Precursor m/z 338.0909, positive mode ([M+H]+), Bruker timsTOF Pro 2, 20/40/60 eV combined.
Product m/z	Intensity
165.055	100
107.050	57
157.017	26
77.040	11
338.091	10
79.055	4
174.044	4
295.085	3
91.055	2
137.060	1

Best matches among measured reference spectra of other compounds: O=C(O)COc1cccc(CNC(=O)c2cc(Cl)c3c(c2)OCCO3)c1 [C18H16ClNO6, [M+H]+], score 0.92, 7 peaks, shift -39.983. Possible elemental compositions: C15H16ClN3O4 (+2.0 ppm), C11H9F2N9O2 (-3.3 ppm), C12H20ClN3O4S (-8.0 ppm); 85 CHNOPSFCl formulas within 10 ppm. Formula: C15H16ClN3O4. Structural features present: carboxylic acid; amide; benzene ring; pyrazole; aryl chloride. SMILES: Cc1c(Cl)c(C(=O)NCc2cccc(OCC(=O)O)c2)nn1C.
